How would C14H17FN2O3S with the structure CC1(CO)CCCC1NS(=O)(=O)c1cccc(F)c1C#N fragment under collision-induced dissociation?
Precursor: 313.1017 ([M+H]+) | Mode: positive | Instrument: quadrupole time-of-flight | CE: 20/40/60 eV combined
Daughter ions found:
201.0131;100 (C7H6FN2O2S+)
95.0861;34 (C7H11+)
120.0244;22 (C7H3FN+)
313.1030;11 (C14H18FN2O3S+)
148.0302;11
183.9844;9
100.0164;8 (C7H2N+)
203.0082;6
138.0358;4
202.0123;4
183.9910;3
90.0331;3
Ion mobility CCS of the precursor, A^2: 161.4
